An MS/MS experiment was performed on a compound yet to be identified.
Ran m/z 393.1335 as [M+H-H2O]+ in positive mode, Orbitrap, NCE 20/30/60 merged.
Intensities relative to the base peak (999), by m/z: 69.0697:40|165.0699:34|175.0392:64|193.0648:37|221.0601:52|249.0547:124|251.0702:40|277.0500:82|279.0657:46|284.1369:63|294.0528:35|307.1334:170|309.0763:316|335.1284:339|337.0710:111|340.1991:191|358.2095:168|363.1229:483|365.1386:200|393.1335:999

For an [M+H-H2O]+ ion, the uncharged species has mass 393.1335 + 17.0033 = 410.1368 Da.
Candidates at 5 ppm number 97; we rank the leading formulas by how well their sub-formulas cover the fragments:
C21H24F2O4S +1.1 ppm, 86%
C23H22O7 +0.6 ppm, 84%
C12H26F3N4O4PS +0.8 ppm, 84%
C13H20F2N6O7 +1.5 ppm, 84%
C14H24FN4O7P +0.3 ppm, 82%
Equal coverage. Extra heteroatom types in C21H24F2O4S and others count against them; C23H22O7 stands (+0.6 ppm, RDBE 13).
Given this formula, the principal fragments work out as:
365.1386 C22H21O5+, loss of carbon monoxide (CO)
363.1229 C22H19O5+, loss of formaldehyde (CH2O)
337.0710 C19H13O6+, loss of butene (C4H8)
335.1284 C21H19O4+, loss of C2H2O2
309.0763 C18H13O5+, loss of C5H8O
307.1334 C20H19O3+, loss of C3H2O3
249.0547 C16H9O3+, loss of C7H12O3
Interpreted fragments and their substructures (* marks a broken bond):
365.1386 *c1cc2c(cc1*)C1(O)C(=O)c3ccc(OC)c(CC=C(C)C)c3OC1CO2
337.0710 *Cc1c(OC)ccc2c1OC1COc3cc4c(cc3C1(*)C2=O)OCO4
So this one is Usararotenoid C, C23H22O7, with SMILES COc1ccc2c(c1CC=C(C)C)OC1COc3cc4c(cc3C1(O)C2=O)OCO4.
